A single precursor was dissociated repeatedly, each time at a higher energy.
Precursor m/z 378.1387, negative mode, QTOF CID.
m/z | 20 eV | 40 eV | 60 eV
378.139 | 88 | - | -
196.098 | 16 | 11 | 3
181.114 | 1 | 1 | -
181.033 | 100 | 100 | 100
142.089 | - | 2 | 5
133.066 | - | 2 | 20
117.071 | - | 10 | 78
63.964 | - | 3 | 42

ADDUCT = [M-H]-
FORMULA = C19H25NO5S
SMILES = CC1(C(=O)O)CCN(C(=O)CCS(=O)(=O)c2ccc3c(c2)CCC3)CC1
